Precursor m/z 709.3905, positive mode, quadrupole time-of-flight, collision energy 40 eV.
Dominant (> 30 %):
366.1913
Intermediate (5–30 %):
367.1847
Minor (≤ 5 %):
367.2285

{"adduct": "[2M+Na]+", "formula": "C18H25N5O2"}
